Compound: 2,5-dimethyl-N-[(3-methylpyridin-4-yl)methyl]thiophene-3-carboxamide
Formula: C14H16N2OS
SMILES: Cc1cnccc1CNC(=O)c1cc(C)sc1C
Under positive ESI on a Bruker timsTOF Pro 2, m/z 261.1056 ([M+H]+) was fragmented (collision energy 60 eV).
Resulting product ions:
67.0546 (49%) 77.0390 (88%)(C6H5+) 78.0464 (50%) 94.0655 (62%)(C6H8N+) 106.0655 (61%)(C7H8N+) 107.0730 (39%)(C7H9N+) 111.0268 (95%)(C6H7S+) 139.0218 (100%)(C7H7OS+)
